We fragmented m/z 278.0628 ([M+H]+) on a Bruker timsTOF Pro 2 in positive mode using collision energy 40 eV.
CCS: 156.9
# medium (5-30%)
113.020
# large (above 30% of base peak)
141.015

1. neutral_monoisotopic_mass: 277.0550
2. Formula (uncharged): C14H9F2NO3
3. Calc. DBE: 10
4. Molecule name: 4-(2,6-difluorobenzamido)benzoic acid
5. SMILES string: O=C(O)c1ccc(NC(=O)c2c(F)cccc2F)cc1
